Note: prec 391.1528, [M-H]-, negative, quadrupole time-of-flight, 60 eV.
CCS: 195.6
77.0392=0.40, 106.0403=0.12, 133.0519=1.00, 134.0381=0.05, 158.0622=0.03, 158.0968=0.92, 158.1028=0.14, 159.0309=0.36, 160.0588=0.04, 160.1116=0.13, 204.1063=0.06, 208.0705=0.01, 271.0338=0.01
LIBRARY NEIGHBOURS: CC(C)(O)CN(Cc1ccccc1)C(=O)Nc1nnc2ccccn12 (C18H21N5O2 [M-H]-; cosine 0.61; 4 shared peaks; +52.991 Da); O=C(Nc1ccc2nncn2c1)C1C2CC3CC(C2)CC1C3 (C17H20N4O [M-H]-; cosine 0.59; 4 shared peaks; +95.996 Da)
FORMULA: C20H20N6O3
FRAGMENTS: 160.1116 C11H14N-, 158.0968 C11H12N-, 77.0392 C6H5-
RDBE: 14
SMILES: C1CN(C(=O)Nc2cccnc2-n2cncn2)CCC1c1ccccc1C(=O)O
